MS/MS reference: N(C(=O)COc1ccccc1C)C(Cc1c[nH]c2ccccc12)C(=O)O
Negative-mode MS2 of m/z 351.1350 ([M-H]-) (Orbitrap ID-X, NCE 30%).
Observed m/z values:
41.9979 49 CNO-
70.0291 33 C3H4NO-
72.0083 29 C2H2NO2-
106.0653 40 C7H8N-
107.0493 999 C7H7O-
113.0109 32 C4H3NO3-
114.0187 633 C4H4NO3-
116.0495 84 C8H6N-
120.0809 66 C8H10N-
157.0758 91 C10H9N2-
164.0704 144 C9H10NO2-
199.0863 34 C12H11N2O-
203.0810 173 C11H11N2O2-
222.0755 155 C11H12NO4-
243.0756 81 C13H11N2O3-
351.1325 45 C20H19N2O4-
